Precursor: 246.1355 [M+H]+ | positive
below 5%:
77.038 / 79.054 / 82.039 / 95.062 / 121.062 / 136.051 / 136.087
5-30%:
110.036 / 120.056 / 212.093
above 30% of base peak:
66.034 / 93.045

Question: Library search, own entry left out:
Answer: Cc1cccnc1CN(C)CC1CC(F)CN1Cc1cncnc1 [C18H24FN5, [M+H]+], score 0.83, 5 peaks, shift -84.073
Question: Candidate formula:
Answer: C12H15N5O
Question: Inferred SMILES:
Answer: Cc1cnc(C(=O)Nc2cc(C(C)C)n[nH]2)cn1
Question: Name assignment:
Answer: 5-methyl-N-[3-(propan-2-yl)-1H-pyrazol-5-yl]pyrazine-2-carboxamide
Question: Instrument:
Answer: Bruker timsTOF Pro 2
Question: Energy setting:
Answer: 60 eV
Question: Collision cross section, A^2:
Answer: 158.8
